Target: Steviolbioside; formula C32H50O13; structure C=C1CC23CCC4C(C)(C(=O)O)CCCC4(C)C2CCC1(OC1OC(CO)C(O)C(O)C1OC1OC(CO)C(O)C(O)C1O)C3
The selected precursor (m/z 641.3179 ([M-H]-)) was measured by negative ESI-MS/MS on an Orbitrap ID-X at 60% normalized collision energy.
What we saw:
dominant [> 30 %]	317.2107 [C20H29O3-],479.2629 [C26H39O8-],59.0135 [C2H3O2-],71.0135 [C3H3O2-],101.0242 [C4H5O3-],85.0292 [C4H5O2-]
intermediate [5–30 %]	113.0242 [C5H5O3-],83.0135 [C4H3O2-]
